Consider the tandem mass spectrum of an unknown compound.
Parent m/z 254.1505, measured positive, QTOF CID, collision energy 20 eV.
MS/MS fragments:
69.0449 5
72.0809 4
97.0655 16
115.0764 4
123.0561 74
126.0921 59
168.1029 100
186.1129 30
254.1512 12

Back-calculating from [M+H]+, 254.1505 - 1.0073 yields a neutral mass of 253.1432 Da.
Even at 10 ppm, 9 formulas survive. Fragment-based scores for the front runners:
C9H20FN3O4 -2.2 ppm, 3%
C12H19N3O3 +2.3 ppm, 90%
C10H16FN7 -7.5 ppm, 3%
The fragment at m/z 168.1029 argues against C10H16FN7, since only C12H19N3O3 gives a fit, namely C9H14NO2+.
Record: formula C12H19N3O3; mass accuracy +2.3 ppm; RDBE 5; chosen by fragment support.
Annotated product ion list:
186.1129 C9H16NO3+, loss of C3H4N2
168.1029 C9H14NO2+, loss of C3H6N2O
126.0921 C7H12NO+, loss of C5H8N2O2
123.0561 C6H7N2O+, loss of C6H13NO2
97.0655 C6H9O+, loss of C6H11N3O2
72.0809 C4H10N+, loss of C8H10N2O3
69.0449 C3H5N2+, loss of C9H15NO3
Suggested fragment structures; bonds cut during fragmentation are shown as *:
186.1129 *CCC(=O)NC(CCC)CC(=O)O
168.1029 *CCC(=O)NC(CCC)CC(*)=O
123.0561 *C(=O)CCn1cccn1
97.0655 *C(=O)CC(*)CCC
Conclusion: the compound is CCCC(CC(=O)O)NC(=O)CCn1cccn1, formula C12H19N3O3.
